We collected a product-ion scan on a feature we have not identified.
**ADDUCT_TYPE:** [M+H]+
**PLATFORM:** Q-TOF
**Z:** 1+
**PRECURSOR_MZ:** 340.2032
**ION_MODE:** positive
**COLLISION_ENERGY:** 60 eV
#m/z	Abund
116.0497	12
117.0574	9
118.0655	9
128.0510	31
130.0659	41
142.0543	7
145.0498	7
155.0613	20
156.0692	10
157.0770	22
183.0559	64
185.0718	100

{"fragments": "185.0718 C11H9N2O+; 183.0559 C11H7N2O+; 157.0770 C10H9N2+; 156.0692 C10H8N2+; 155.0613 C10H7N2+; 128.0510 C9H6N+; 118.0655 C8H8N+; 117.0574 C8H7N+", "formula": "C20H25N3O2", "smiles": "COCc1c(C(=O)N2CCCC3CCCC32)cnn1-c1ccccc1"}
